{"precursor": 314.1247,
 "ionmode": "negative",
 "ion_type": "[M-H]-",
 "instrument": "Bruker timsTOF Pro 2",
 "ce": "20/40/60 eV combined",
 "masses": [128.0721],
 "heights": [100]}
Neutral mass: 315.1331. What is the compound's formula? C15H17N5O3. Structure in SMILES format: O=C(O)C1CCCN(C(=O)Nc2cnn(-c3ccncc3)c2)C1.
